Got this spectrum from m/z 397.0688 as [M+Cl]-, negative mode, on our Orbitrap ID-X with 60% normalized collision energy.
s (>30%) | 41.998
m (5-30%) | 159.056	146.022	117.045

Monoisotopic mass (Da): 362.0991. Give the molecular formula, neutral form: C17H13F3N4O2. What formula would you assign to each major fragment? 159.056 C9H7N2O-; 146.022 C6H3F3N-; 117.045 C7H5N2-; 41.998 CNO-. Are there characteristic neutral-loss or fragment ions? 41.998 = cyanate. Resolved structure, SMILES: O=C(NCCc1nnc(-c2ccccc2)o1)c1ccnc(C(F)(F)F)c1.
